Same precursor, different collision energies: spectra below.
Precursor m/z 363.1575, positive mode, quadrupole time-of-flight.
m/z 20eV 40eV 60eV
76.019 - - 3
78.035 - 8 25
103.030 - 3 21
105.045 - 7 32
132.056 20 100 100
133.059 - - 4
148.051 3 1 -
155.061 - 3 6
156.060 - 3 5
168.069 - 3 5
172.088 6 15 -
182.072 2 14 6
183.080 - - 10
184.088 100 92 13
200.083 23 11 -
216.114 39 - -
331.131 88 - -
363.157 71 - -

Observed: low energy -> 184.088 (C11H10N3+) base peak; high energy -> 132.056 (C7H6N3+) base peak.
Question: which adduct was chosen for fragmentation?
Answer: [M+H]+
Question: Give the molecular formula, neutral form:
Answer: C19H18N6O2
Question: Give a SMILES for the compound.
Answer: COC1(c2nc(-c3ccccn3)no2)CCN(c2ncccc2C#N)CC1
Question: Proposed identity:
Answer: 2-{4-methoxy-4-[3-(pyridin-2-yl)-1,2,4-oxadiazol-5-yl]piperidin-1-yl}pyridine-3-carbonitrile
